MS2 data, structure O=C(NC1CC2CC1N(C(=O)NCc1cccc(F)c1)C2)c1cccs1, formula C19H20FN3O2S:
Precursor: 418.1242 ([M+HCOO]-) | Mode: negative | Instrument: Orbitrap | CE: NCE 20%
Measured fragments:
41.9982:6[CNO-] 44.9978:3 288.1141:9 372.1169:100[C19H19FN3O2S-]
